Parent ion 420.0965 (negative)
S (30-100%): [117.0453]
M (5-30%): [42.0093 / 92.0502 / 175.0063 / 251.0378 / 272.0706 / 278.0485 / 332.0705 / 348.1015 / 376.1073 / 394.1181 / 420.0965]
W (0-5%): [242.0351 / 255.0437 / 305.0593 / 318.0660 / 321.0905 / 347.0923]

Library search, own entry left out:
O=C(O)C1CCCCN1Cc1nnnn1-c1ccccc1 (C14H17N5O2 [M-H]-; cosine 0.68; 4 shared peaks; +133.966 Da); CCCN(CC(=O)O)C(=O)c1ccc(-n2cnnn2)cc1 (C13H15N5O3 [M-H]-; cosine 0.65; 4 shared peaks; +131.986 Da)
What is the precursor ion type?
[M-H]-
Determine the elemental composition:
C20H16ClN7O2
For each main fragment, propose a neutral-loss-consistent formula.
376.1073 C19H15ClN7-
Hydrogen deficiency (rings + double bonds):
16
Write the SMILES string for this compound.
CN(CC(=O)O)c1ncc(-c2nnnn2-c2ccccc2)c(-c2ccc(Cl)cc2)n1
MS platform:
Orbitrap ID-X
Which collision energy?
stepped or merged NCE 20/30/60
